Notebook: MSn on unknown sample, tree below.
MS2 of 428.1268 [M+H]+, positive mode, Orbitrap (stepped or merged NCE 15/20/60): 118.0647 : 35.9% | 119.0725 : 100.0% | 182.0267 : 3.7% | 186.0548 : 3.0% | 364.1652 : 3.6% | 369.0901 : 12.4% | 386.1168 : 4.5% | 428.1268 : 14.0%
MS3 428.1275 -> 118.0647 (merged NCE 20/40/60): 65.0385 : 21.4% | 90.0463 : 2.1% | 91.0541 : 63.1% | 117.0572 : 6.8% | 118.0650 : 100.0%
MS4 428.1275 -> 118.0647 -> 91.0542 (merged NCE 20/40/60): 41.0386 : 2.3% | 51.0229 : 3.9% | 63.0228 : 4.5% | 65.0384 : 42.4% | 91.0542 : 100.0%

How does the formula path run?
C21H22N3O5S+ -(C13H14N2O5S)-> C8H8N+ -(CHN)-> C7H7+
Q: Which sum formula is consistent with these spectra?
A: C21H21N3O5S
Q: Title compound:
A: N-{4-[3-(2,3-DIHYDRO-1H-INDOLE-1-SULFONYL)-4-METHOXYPHENYL]-3-METHYL-1,2-OXAZOL-5-YL}ACETAMIDE
Q: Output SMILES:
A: COc1ccc(-c2c(C)noc2NC(C)=O)cc1S(=O)(=O)N1CCc2ccccc21
